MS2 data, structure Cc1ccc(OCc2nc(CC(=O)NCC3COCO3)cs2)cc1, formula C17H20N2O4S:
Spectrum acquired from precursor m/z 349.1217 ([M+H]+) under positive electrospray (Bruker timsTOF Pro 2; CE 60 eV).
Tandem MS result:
peak_mz | intensity [%] | label
--- | --- | ---
111.0142 | 100 | C5H5NS+
110.0066 | 66 | C5H4NS+
139.0091 | 30 | C6H5NOS+
91.0551 | 15 | C7H7+
70.9959 | 14 | 
138.0017 | 10 | C6H4NOS+
140.0165 | 9 | C6H6NOS+
121.0651 | 7 | C8H9O+
Collision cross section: 188.2
